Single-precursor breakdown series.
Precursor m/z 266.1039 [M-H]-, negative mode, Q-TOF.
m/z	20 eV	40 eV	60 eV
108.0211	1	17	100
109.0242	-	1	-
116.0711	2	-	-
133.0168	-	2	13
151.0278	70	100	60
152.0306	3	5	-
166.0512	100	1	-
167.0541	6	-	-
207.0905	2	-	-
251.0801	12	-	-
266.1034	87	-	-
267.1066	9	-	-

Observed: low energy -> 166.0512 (C8H8NO3-) base peak; high energy -> 108.0211 (C6H4O2-) base peak.
{"fragments": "251.0801 C12H13NO5-; 166.0512 C8H8NO3-; 151.0278 C7H5NO3-; 133.0168 C7H3NO2-; 108.0211 C6H4O2-", "formula": "C13H17NO5", "smiles": "COc1ccc(O)c(C(=O)NCC(C)(C)C(=O)O)c1", "name": "3-[(2-hydroxy-5-methoxyphenyl)formamido]-2,2-dimethylpropanoic acid"}
